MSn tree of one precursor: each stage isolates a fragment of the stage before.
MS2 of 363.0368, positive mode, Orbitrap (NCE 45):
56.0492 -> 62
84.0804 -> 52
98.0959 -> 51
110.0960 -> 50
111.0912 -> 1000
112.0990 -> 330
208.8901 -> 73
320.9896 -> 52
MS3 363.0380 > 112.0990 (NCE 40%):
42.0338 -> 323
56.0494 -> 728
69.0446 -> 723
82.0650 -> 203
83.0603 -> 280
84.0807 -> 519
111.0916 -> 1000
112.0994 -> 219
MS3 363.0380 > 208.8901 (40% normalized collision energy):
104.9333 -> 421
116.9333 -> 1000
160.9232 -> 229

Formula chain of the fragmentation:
C13H20BrN2O3S+ -(C7H8BrO3S)-> C6H12N2+
C13H20BrN2O3S+ -(C9H18N2)-> C4H2BrO3S+
- What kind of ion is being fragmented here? [M+H]+
- Top-ranked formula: C13H19BrN2O3S
- Structure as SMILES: CC1CC(N2CCCC2)CN1S(=O)(=O)c1occc1Br
